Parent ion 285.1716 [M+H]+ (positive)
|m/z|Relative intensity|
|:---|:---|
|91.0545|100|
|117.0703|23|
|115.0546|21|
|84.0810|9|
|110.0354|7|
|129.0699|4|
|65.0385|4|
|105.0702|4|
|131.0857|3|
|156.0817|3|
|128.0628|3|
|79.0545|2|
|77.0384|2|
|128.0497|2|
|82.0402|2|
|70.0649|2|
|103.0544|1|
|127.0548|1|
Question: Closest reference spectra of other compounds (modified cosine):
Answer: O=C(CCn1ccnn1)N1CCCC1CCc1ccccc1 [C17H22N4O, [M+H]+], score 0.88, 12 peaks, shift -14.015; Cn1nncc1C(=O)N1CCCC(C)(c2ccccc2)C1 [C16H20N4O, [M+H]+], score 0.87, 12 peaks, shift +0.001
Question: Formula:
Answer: C16H20N4O
Question: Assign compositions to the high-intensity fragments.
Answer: 129.0699 C10H9+, 117.0703 C9H9+, 115.0546 C9H7+, 110.0354 C4H4N3O+, 105.0702 C8H9+, 91.0545 C7H7+, 84.0810 C5H10N+, 65.0385 C5H5+
Question: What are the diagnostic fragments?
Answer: 91.0545 = benzyl/tropylium; 84.0810 = tetrahydropyridinium (piperidine type)
Question: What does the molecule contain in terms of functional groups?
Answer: urea; benzene ring; piperidine; pyrazole
Question: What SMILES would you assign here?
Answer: O=C(Nc1cn[nH]c1)N1CCCCC1Cc1ccccc1
Question: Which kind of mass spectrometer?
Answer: Bruker timsTOF Pro 2
Question: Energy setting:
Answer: 60 eV
Question: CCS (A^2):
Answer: 164.8
